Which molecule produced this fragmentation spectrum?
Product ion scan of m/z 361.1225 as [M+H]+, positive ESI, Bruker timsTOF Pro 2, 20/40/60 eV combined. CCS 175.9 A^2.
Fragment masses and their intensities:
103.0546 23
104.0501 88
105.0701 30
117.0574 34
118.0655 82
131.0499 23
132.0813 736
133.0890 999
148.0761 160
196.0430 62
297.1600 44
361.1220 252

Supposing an [M+H]+ ion, M works out to 361.1225 - 1.0073 = 360.1152 Da.
formula_candidates=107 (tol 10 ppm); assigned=C18H20N2O4S; error=+2.3 ppm; rdbe=10
Fragment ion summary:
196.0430 C9H10NO2S+, loss of C9H11NO2
148.0761 C9H10NO+, loss of C9H11NO3S
133.0890 C9H11N+, loss of C9H10NO4S
132.0813 C9H10N+, loss of C9H11NO4S
118.0655 C8H8N+, loss of C10H13NO4S
117.0574 C8H7N+, loss of C10H14NO4S
104.0501 C7H6N+, loss of C11H15NO4S
Substructure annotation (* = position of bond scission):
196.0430 *S(=O)(=O)N1CCCc2ccccc21
133.0890 *N1CCCc2ccccc21
132.0813 *N1CCCc2ccccc21
Result: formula C18H20N2O4S, SMILES COc1ccc(NC(C)=O)cc1S(=O)(=O)N1CCCc2ccccc21
